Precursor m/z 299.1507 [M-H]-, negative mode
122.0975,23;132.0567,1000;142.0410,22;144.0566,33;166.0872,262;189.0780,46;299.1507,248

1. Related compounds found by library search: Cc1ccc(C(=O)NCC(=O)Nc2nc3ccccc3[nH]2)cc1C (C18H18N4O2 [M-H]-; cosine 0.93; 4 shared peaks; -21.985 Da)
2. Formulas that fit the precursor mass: C16H20N4O2 (-2.2 ppm), C15H24O6 (+2.3 ppm), C9H17FN10O (+3.0 ppm), C9H25FN6S2 (+4.5 ppm); 13 CHNOPSFCl formulas within 5 ppm
3. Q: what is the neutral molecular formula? C16H20N4O2
4. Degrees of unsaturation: 9
5. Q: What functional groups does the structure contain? amide, benzene ring, imidazole
6. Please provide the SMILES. O=C(CNC(=O)C1CCCCC1)Nc1nc2ccccc2[nH]1
7. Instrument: Orbitrap ID-X, MSn scans merged into one pseudo-MS2
8. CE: merged NCE 20/30/40/60
